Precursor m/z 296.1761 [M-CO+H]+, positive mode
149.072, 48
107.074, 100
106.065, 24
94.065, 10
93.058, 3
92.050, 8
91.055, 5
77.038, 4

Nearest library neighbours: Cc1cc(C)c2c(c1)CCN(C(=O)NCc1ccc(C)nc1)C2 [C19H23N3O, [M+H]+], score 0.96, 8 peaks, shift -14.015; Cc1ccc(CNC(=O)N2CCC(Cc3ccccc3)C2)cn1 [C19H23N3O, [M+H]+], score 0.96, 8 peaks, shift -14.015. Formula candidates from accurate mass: C19H21N3O2 (+1.1 ppm), C9H19F2N9O2 (+2.4 ppm), C18H26ClNO2 (-4.5 ppm), C12H18FN9O (+5.9 ppm), C16H25N3O2S (-9.3 ppm); 28 CHNOPSFCl formulas within 10 ppm. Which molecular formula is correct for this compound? C19H21N3O2. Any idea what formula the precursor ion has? C18H22N3O+. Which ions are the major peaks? 149.072 C8H9N2O+; 107.074 C7H9N+; 106.065 C7H8N+; 91.055 C7H7+; 77.038 C6H5+. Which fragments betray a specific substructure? 91.055 = benzyl/tropylium, 77.038 = phenyl. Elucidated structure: O=C(NC1c2ccccc2CC1O)c1cc(N2CCCC2)ccn1. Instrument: Bruker timsTOF Pro 2. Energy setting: 60 eV. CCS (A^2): 173.7.
